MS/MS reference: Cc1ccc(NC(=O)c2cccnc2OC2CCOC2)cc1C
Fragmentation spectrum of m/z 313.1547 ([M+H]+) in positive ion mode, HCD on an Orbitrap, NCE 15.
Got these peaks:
71.049	83
122.024	76
140.034	124
192.065	62
225.102	335
243.112	999
313.155	282
